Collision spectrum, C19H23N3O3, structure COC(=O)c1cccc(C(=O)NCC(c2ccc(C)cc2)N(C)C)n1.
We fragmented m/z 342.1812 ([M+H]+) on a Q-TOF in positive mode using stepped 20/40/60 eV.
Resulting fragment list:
SHORT at m/z 342.182 [C19H24N3O3+] 265.098 [C16H13N2O2+] 221.071 211.087 192.070 164.035 [C8H6NO3+].
MEDIUM at m/z 279.113 [C17H15N2O2+] 235.087 [C15H11N2O+] 219.093 [C15H11N2+] 117.070 [C9H9+] 115.055 [C9H7+] 105.070 [C8H9+] 92.050 [C6H6N+] 91.054 [C7H7+].
TALL at m/z 297.124 [C17H17N2O3+] 136.040 [C7H6NO2+].
CCS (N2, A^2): 188.4
